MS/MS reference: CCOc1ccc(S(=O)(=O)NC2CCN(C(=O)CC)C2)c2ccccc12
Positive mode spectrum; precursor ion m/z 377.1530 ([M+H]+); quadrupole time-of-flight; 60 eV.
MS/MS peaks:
High [>30%]:
115.055 / 131.050 / 143.050 / 159.045
Mid [5-30%]:
103.055 / 105.034 / 171.082
Low [<5%]:
77.040 / 89.039 / 128.063
